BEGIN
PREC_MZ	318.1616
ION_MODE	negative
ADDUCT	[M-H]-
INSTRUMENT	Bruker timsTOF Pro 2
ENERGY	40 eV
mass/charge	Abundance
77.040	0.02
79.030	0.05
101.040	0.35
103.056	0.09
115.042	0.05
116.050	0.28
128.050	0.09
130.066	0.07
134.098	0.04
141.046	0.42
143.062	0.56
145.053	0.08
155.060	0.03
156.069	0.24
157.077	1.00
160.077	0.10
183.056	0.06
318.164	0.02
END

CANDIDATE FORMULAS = C20H21N3O (+1.3 ppm), C10H22FN9S (-4.4 ppm), C15H21F4N3 (+5.4 ppm), C13H18FN9 (+6.1 ppm); 23 CHNOPSFCl formulas within 10 ppm
FORMULA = C20H21N3O
SMILES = CCc1cccc(C)c1NC(=O)Cn1cc(-c2ccccc2)cn1
NAME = N-(2-ethyl-6-methylphenyl)-2-(4-phenyl-1H-pyrazol-1-yl)acetamide
